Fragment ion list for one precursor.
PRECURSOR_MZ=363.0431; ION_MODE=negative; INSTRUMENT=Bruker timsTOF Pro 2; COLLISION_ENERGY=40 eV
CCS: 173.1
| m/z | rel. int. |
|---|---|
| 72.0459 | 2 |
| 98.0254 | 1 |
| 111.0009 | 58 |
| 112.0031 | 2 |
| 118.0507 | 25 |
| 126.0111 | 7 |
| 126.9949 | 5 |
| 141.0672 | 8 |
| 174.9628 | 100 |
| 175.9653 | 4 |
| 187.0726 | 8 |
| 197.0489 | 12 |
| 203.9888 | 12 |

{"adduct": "[M-H]-", "formula": "C13H17ClN2O6S", "smiles": "CN(CC(=O)NCC(C)(O)C(=O)O)S(=O)(=O)c1ccc(Cl)cc1"}
